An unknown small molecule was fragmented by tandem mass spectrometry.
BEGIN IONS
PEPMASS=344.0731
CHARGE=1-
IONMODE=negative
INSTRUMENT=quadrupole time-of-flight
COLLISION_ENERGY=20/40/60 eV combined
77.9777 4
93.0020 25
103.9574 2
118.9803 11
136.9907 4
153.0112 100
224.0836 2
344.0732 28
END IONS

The [M-H]- assignment implies a neutral mass of 344.0731 + 1.0073 = 345.0804 Da.
Formula: C15H20ClNO4S, +0.6 ppm, RDBE 6 (one of 92 candidates at 10 ppm).
The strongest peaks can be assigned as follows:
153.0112 C8H6ClO-, loss of C7H13NO3S
118.9803 C3H3O3S-, loss of C12H16ClNO
93.0020 C2H5O2S-, loss of C13H14ClNO2
77.9777 CH2O2S-, loss of C14H17ClNO2
Note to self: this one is CC1(C)COC(c2cccc(Cl)c2)CN1C(=O)CS(C)(=O)=O, C15H20ClNO4S.
